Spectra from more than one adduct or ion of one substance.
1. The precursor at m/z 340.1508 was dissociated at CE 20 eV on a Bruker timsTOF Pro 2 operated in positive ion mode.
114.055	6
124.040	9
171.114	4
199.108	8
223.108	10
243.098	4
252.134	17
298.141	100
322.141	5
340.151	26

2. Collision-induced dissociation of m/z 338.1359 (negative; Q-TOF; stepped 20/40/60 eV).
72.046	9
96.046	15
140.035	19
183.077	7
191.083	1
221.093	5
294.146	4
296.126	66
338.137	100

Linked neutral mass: 339.1435 from 340.1508 as [M+H]+; 339.1432 from 338.1359 as [M-H]-
Which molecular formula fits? C15H21N3O6
Note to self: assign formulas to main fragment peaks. from the [M+H]+ precursor, 298.141 C13H20N3O5+; 252.134 C12H18N3O3+; 223.108 C11H15N2O3+; 199.108 C9H15N2O3+; 124.040 C6H6NO2+
What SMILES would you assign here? CC(=O)N(CC(=O)O)CC1CN(C(=O)c2c(C)noc2C)CCO1
What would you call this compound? 2-(N-{[4-(3,5-dimethyl-1,2-oxazole-4-carbonyl)morpholin-2-yl]methyl}acetamido)acetic acid
